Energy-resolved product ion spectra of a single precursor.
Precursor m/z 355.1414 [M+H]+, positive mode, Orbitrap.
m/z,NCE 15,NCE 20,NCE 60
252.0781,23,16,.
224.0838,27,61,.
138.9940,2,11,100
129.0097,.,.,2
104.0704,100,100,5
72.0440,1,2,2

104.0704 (C4H10NO2+) is most intense at low collision energy but is overtaken by 138.9940 (C7H4ClO+) at high collision energy.
Interpreted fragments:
252.0781 C13H15ClNO2+, 224.0838 C12H15ClNO+, 138.9940 C7H4ClO+, 104.0704 C4H10NO2+
Which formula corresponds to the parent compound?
C17H23ClN2O4
Compound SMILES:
COC(=O)CCNC(=O)C(CC(C)C)NC(=O)c1ccc(Cl)cc1
